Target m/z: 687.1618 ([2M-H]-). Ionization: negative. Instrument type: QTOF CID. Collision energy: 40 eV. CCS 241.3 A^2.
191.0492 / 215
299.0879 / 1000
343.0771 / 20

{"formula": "C14H17FN2O5S", "precursor_ion": "C28H33F2N4O10S2-", "rdbe": "7"}
